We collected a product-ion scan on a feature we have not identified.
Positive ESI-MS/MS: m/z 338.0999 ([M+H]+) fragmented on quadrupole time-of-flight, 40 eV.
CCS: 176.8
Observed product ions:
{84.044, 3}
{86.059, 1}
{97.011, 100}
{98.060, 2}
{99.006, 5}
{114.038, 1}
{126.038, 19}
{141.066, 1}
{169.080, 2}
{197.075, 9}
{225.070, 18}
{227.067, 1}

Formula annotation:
C15H19N3O2S2
Common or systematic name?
2-[2-(4-methyl-1,3-thiazol-2-yl)morpholin-4-yl]-N-[(thiophen-2-yl)methyl]acetamide
Proposed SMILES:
Cc1csc(C2CN(CC(=O)NCc3cccs3)CCO2)n1
